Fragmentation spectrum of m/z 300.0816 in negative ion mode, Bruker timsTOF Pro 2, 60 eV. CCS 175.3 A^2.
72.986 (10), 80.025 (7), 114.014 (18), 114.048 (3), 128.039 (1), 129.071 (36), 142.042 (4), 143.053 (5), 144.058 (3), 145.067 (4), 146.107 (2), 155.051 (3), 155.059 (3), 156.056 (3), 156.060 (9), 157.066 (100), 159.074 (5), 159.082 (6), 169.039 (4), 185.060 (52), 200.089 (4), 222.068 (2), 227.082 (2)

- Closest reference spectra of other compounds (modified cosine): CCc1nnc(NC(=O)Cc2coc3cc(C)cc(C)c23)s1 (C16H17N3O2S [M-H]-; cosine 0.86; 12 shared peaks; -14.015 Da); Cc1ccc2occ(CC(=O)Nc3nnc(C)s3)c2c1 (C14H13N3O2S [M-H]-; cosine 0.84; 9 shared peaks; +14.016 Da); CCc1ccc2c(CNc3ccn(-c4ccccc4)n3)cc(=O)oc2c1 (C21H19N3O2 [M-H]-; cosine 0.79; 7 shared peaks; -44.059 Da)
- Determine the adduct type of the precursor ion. [M-H]-
- Formula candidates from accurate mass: C15H15N3O2S (+1.3 ppm), C12H13F2N3O4 (+4.9 ppm), C9H18Cl2FN5O (+5.4 ppm); 45 CHNOPSFCl formulas within 10 ppm
- Empirical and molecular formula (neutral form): C15H15N3O2S
- Best-matching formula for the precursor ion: C15H14N3O2S-
- Annotate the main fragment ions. 185.060 C12H9O2-; 159.082 C11H11O-; 157.066 C11H9O-; 155.051 C11H7O-; 145.067 C10H9O-; 129.071 C10H9-; 114.014 C3H4N3S-
- Which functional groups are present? amide; benzene ring; furan
- Propose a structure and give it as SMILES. Cc1cc(C)c2c(CC(=O)Nc3nnc(C)s3)coc2c1
